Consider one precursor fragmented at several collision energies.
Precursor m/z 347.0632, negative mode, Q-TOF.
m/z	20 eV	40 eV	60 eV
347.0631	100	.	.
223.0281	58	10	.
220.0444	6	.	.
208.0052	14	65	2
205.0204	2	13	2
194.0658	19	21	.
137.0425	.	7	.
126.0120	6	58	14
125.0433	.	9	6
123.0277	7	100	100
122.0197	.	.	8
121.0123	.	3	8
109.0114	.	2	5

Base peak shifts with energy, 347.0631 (C17H16ClN2O2S-) first, then 123.0277 (C7H7S-) at the top of the ramp.
Ionized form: [M-H]-. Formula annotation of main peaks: 223.0281 C10H8ClN2O2-; 208.0052 C9H5ClN2O2-; 194.0658 C10H12NOS-; 126.0120 C6H5ClN-; 123.0277 C7H7S-. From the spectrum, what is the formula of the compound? C17H17ClN2O2S. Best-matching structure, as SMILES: CN(CC(=O)Nc1cccc(Cl)c1)C(=O)c1cc2c(s1)CCC2.
